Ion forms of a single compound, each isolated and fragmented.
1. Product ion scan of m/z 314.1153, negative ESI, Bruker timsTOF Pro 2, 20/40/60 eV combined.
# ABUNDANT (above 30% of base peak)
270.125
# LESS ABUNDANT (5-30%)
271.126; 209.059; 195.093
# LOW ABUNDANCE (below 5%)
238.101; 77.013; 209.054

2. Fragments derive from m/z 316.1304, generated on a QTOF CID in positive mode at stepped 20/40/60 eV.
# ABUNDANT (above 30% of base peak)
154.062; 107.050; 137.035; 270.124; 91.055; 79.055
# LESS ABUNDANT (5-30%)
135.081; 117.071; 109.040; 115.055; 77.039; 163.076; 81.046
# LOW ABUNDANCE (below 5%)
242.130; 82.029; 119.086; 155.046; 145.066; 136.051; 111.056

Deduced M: 315.1226 from 314.1153 as [M-H]-, 315.1231 from 316.1304 as [M+H]+.
Q: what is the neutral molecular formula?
C16H17N3O4
Fragmentation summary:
from the [M+H]+ precursor, 270.124 C15H16N3O2+; 154.062 C6H8N3O2+; 137.035 C6H5N2O2+; 107.050 C7H7O+; 91.055 C7H7+
Best-matching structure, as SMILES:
CCC(NC(=O)c1ccc(OC)nn1)(C(=O)O)c1ccccc1
